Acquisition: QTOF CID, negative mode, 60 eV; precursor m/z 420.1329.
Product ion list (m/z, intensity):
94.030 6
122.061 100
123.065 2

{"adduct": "[M+HCOO]-", "candidate_formulas": "C19H22ClN3O3 (-0.7 ppm), C11H20F3N5O6 (-5.0 ppm), C15H26N3O4PS (-9.2 ppm); 96 CHNOPSFCl formulas within 10 ppm", "formula": "C19H22ClN3O3", "fragments": "122.061 C7H8NO-; 94.030 C5H4NO-", "groups": "amide, aniline nitrogen, benzene ring, morpholine, aryl chloride", "smiles": "O=C(c1ccc(NCc2noc3c2CCCC3)cc1Cl)N1CCOCC1", "name": "3-chloro-4-(morpholine-4-carbonyl)-N-[(4,5,6,7-tetrahydro-1,2-benzoxazol-3-yl)methyl]aniline"}
